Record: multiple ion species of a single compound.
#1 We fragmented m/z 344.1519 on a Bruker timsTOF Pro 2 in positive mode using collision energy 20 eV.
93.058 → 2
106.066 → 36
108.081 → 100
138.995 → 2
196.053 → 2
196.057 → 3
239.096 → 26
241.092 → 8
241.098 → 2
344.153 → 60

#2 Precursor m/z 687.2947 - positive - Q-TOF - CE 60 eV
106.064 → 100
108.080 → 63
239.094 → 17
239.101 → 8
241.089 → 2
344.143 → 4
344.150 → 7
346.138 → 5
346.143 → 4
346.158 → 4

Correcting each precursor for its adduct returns 343.1446 from 344.1519 as [M+H]+, 343.1437 from 687.2947 as [2M+H]+.
{"formula": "C19H22ClN3O", "fragments": "from the [2M+H]+ precursor, 239.094 C12H16ClN2O+; 108.080 C7H10N+; 106.064 C7H8N+", "smiles": "Cc1ncccc1CN1CCCN(C(=O)c2ccccc2Cl)CC1"}
